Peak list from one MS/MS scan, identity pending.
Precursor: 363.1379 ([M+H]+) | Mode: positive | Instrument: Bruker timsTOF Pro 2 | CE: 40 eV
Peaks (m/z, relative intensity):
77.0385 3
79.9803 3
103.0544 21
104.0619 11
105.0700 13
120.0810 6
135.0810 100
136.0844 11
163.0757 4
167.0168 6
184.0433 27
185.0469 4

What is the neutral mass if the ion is [M+H]+? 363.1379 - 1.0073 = 362.1306 Da.
Mass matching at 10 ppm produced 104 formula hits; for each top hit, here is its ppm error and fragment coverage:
C15H23FN2O5S -1.5 ppm, 98%
C18H22N2O4S +1.6 ppm, 100%
C13H17F3N6O3 -2.2 ppm, 99%
C14H21F2N4O3P -3.6 ppm, 99%
For C18H22N2O4S, m/z 79.9803 corresponds to H2NO2S+; C13H17F3N6O3 offers no such fragment.
Fragment-based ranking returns C18H22N2O4S; error = +1.6 ppm, RDBE = 9.
Proposed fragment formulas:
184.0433 C8H10NO2S+, loss of C10H13NO2
167.0168 C8H7O2S+, loss of C10H16N2O2
135.0810 C9H11O+, loss of C9H12N2O3S
120.0810 C8H10N+, loss of C10H13NO4S
105.0700 C8H9+, loss of C10H14N2O4S
104.0619 C8H8+, loss of C10H15N2O4S
103.0544 C8H7+, loss of C10H16N2O4S
Fragment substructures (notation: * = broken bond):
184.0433 *C(C)c1cccc(S(N)(=O)=O)c1
167.0168 *C(C)c1cccc(S(*)(=O)=O)c1
135.0810 *Cc1ccc(C)c(OC)c1
120.0810 *NC(C)c1cccc(*)c1
Top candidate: 2-(3-methoxy-4-methylphenyl)-N-[1-(3-sulfamoylphenyl)ethyl]acetamide, C18H22N2O4S, SMILES COc1cc(CC(=O)NC(C)c2cccc(S(N)(=O)=O)c2)ccc1C
